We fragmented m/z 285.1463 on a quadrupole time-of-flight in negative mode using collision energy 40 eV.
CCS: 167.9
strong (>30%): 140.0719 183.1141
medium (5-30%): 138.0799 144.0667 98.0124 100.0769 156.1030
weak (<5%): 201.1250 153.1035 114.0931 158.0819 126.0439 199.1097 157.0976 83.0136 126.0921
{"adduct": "[M-H]-", "neutral_mass": "286.1529", "precursor_ion": "C13H21N2O5-", "fragments": "183.1141 C9H15N2O2-; 140.0719 C7H10NO2-; 138.0799 C7H10N2O-", "formula": "C13H22N2O5", "rdbe": "4", "groups": "carboxylic acid; amide; morpholine", "smiles": "O=C(CNC(=O)C(C)(C)C)N1CCOCC1CC(=O)O"}
